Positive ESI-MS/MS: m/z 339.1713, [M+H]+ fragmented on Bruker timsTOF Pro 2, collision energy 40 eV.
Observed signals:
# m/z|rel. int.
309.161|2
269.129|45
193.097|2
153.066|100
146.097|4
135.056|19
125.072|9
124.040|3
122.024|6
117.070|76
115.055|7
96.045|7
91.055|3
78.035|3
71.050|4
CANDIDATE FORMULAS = C13H22N8OS (+0.9 ppm), C19H27ClO3 (-2.5 ppm), C20H22N2O3 (+2.9 ppm), C12H23F5N2O3 (+3.4 ppm), C14H27ClN2O5 (+9.4 ppm); 45 CHNOPSFCl formulas within 10 ppm
FORMULA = C20H22N2O3
FRAGMENTS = 269.129 C16H17N2O2+, 153.066 C7H9N2O2+, 117.070 C9H9+
SMILES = C1c2ccccc2CC1N(C)C(=O)c1ccnc(OC2CCOC2)c1
